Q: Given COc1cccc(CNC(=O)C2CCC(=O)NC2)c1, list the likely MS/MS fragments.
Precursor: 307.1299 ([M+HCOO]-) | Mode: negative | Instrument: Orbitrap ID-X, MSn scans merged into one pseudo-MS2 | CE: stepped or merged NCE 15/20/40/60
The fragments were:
strong: 44.9978 261.1245 [C14H17N2O3-] | medium: 41.9983 [CNO-] 70.0297 [C3H4NO-] 190.0873 [C11H12NO2-] | weak: 112.0404 [C5H6NO2-] 120.0454 [C7H6NO-]
